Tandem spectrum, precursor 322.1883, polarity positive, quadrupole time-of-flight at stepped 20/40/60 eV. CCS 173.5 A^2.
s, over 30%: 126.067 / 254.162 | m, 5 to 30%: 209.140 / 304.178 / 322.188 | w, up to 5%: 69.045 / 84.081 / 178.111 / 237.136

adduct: [M+H]+
candidate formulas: C15H23N5O3 (+2.9 ppm), C15H26ClF2N3 (+8.4 ppm), C12H24F5N3O (-9.1 ppm); 17 CHNOPSFCl formulas within 10 ppm
formula: C15H23N5O3
smiles: Cn1nc(CN2CCCCC(NC(=O)C3CC3)C2=O)n(C)c1=O
